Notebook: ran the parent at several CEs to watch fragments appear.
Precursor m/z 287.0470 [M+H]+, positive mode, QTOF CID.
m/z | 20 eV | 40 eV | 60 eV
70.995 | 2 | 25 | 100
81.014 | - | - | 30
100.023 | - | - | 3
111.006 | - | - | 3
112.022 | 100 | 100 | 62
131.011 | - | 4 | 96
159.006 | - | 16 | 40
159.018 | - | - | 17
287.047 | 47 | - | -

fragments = 159.006 C7H2F3O+; 131.011 C6H2F3+
formula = C12H9F3N2OS
smiles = Cc1nc(CNC(=O)c2c(F)ccc(F)c2F)cs1
